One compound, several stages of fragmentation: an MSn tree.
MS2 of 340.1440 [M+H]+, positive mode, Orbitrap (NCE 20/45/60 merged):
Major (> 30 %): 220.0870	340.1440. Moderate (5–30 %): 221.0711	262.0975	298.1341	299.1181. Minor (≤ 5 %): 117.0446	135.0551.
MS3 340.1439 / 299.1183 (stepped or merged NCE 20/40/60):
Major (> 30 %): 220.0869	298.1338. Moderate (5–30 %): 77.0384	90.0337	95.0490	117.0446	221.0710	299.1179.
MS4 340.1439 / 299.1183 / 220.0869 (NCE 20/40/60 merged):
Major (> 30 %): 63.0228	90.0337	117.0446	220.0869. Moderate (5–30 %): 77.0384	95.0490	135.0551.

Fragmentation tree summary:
C22H18N3O+, minus C2H3N gives C20H15N2O+
Determine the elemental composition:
C22H17N3O
What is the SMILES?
CC(=O)Nc1ccc2nc(-c3ccccc3)c(-c3ccccc3)nc2c1
